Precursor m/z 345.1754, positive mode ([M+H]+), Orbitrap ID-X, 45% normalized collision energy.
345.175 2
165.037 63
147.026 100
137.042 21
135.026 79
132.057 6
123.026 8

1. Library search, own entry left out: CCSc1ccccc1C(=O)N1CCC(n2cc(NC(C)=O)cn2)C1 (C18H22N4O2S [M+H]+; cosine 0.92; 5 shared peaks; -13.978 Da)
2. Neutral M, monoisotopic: 344.1671
3. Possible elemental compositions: C14H27ClF2N2O3 (+0.9 ppm), C9H25ClN8O4 (-1.8 ppm), C18H24N4OS (+3.0 ppm); 25 CHNOPSFCl formulas within 5 ppm
4. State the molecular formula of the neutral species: C18H24N4OS
5. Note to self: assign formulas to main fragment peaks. 165.037 C9H9OS+; 147.026 C9H7S+; 137.042 C8H9S+; 135.026 C8H7S+; 123.026 C7H7S+
6. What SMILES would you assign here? CCSc1ccccc1C(=O)N1CCN(c2nccn2CC)CC1
